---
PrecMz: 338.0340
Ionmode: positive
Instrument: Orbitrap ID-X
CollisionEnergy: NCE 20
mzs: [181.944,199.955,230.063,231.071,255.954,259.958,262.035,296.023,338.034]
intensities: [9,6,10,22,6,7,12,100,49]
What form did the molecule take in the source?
[M+H]+
Q: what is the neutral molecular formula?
C15H15NO2S3
Predicted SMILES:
COc1ccc2c(c1)N(C(C)=O)C(C)(C)c1ssc(=S)c1-2
Identity:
5-Acetyl-7-methoxy-4,4-dimethyl-4,5-dihydro-1H-[1,2]dithiolo[3,4-c]quinoline-1-thione
